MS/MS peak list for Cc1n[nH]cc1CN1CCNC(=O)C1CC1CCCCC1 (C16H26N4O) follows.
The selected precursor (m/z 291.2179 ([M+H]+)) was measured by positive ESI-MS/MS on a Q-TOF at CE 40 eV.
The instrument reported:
strong (>30%): 95.0608 [C5H7N2+]
medium (5-30%): 169.1703 [C10H21N2+] 126.1286 [C8H16N+]
weak (<5%): 197.1651 [C11H21N2O+]
Ion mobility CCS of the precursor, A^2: 170.9
